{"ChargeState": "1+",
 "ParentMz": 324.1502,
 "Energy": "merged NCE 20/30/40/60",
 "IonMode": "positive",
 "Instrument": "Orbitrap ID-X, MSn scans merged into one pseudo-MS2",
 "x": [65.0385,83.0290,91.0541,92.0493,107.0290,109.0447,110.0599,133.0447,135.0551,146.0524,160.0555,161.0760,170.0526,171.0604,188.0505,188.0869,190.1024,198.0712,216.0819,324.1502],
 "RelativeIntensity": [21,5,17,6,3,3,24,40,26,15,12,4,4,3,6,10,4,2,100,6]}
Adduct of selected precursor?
[M+H]+
What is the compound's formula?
C19H18FN3O
Ion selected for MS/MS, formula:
C19H19FN3O+
MS2 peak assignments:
216.0819 C13H11FNO+, 160.0555 C10H7FN+, 135.0551 C7H7N2O+
Substructures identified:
amide; benzene ring; pyridine; aryl fluoride
Connectivity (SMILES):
CCn1cc(-c2ccc(F)cc2)cc1C(=O)NCc1ccccn1
Exam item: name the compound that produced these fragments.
1-ETHYL-4-(4-FLUOROPHENYL)-N-[(PYRIDIN-2-YL)METHYL]-1H-PYRROLE-2-CARBOXAMIDE
